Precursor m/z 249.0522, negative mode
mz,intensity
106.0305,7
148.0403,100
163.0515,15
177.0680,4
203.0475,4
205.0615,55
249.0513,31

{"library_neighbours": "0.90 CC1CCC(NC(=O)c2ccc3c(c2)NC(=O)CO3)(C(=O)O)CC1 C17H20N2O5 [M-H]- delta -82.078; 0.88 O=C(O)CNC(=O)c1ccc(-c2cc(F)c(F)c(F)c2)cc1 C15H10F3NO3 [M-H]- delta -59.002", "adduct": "[M-H]-", "formula": "C11H10N2O5", "fragments": "205.0615 C10H9N2O3-, 203.0475 C10H7N2O3-, 177.0680 C9H9N2O2-, 163.0515 C8H7N2O2-, 148.0403 C8H6NO2-, 106.0305 C6H4NO-", "neutral_losses": "CO2 (carbon dioxide) to 205.0615, CH2O2 (formic acid (or H2O + CO)) to 203.0475", "smiles": "O=C(O)CNC(=O)c1ccc2c(c1)NC(=O)CO2", "instrument": "Bruker timsTOF Pro 2", "collision_energy": "20 eV", "ccs": "160.7"}
